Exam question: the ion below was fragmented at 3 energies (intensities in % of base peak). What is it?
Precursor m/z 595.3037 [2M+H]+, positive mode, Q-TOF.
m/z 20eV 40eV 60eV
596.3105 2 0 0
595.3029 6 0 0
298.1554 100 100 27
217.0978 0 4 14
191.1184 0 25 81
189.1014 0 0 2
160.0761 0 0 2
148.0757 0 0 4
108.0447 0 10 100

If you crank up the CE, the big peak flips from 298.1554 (C17H20N3O2+) to 108.0447 (C6H6NO+).
{"fragments": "298.1554 C17H20N3O2+, 217.0978 C12H13N2O2+, 191.1184 C11H15N2O+, 108.0447 C6H6NO+", "formula": "C17H19N3O2", "name": "(1R,9S)-11-(4-methyl-1H-pyrrole-3-carbonyl)-7,11-diazatricyclo[7.3.1.0,2,7]trideca-2,4-dien-6-one", "smiles": "Cc1c[nH]cc1C(=O)N1CC2CC(C1)c1cccc(=O)n1C2"}
